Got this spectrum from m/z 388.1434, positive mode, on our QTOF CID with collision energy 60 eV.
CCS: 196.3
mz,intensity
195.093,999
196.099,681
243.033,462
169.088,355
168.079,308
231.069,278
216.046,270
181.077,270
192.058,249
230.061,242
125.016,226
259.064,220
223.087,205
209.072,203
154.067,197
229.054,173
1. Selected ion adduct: [M+H]+
2. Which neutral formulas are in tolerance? C19H14FN9 (+1.3 ppm), C20H22ClN3O3 (+3.0 ppm), C15H28ClFNO5P (-4.2 ppm), C25H22ClNO (-7.4 ppm), C14H24ClF6NO2 (-10.0 ppm); 113 CHNOPSFCl formulas within 10 ppm
3. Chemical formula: C20H22ClN3O3
4. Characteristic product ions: 125.016 = chlorobenzyl
5. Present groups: carboxylic acid; amide; benzene ring; piperidine; pyrazole; aryl chloride
6. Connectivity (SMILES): Cc1ccc(-n2ncc(C(=O)N3CCC(C(=O)O)CC3)c2C2CC2)cc1Cl
7. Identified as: 1-[1-(3-chloro-4-methylphenyl)-5-cyclopropyl-1H-pyrazole-4-carbonyl]piperidine-4-carboxylic acid
